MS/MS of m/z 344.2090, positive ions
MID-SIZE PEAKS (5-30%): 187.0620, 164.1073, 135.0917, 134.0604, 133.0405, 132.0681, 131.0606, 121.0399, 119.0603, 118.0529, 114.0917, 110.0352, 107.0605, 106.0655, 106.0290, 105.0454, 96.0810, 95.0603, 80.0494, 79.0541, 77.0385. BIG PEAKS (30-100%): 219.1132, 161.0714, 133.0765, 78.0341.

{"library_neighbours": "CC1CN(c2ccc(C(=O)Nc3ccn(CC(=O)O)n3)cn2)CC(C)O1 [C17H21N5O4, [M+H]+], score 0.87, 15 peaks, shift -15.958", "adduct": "[M+H]+", "neutral_mass": "343.2008", "candidate_formulas": "C18H25N5O2 (+2.6 ppm), C10H29N7O4S (+4.5 ppm), C11H30FN7S2 (+8.5 ppm), C11H30N5O5P (+9.5 ppm), C16H24F3N5 (+9.7 ppm); 28 CHNOPSFCl formulas within 10 ppm", "formula": "C18H25N5O2", "precursor_ion": "C18H26N5O2+", "fragments": "219.1132 C12H15N2O2+; 161.0714 C9H9N2O+; 135.0917 C8H11N2+; 133.0765 C8H9N2+; 119.0603 C7H7N2+; 118.0529 C7H6N2+; 114.0917 C6H12NO+; 78.0341 C5H4N+", "groups": "amide, pyridine, morpholine, pyrazole", "smiles": "CC1CN(c2ccc(C(=O)Nc3ccnn3C(C)C)cn2)CC(C)O1", "instrument": "Bruker timsTOF Pro 2", "collision_energy": "60 eV", "ccs": "196.2"}
